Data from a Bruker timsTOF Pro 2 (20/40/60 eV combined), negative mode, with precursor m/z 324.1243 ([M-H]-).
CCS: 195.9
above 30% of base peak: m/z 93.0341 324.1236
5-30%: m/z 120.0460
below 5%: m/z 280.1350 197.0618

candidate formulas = C19H19NO4 (+0.5 ppm), C12H19N7O2S (-1.6 ppm), C9H17F2N7O4 (+1.7 ppm), C7H19F4N7OS (+2.4 ppm); 46 CHNOPSFCl formulas within 10 ppm
formula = C19H19NO4
fragments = 280.1350 C18H18NO2-, 120.0460 C7H6NO-, 93.0341 C6H5O-
smiles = O=C(O)c1cccc(C(=O)N2CCC(Oc3ccccc3)CC2)c1
name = 3-(4-phenoxypiperidine-1-carbonyl)benzoic acid
